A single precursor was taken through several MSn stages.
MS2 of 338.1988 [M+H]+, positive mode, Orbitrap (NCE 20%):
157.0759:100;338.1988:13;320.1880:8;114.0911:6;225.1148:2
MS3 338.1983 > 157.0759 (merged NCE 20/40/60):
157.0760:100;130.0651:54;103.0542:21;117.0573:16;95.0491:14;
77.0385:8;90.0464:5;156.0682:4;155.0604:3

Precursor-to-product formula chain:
C19H24N5O+ -(C9H15N3O)-> C10H9N2+
1. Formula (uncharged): C19H23N5O
2. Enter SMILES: OC1CC(Cn2cccn2)CC1NCc1ccnn1-c1ccccc1
